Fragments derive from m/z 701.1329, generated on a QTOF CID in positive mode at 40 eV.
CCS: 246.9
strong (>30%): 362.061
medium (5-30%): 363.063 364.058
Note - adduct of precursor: [2M+Na]+
What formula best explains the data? C14H17N3O3S2
